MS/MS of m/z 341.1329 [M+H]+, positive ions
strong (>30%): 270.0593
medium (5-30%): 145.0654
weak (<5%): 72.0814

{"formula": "C19H20N2O2S", "groups": "amide; benzene ring; thiophene", "smiles": "CN(C(=O)c1ccsc1NC(=O)c1ccc2c(c1)CCC2)C1CC1", "instrument": "Bruker timsTOF Pro 2", "collision_energy": "20 eV", "ccs": "184.6"}
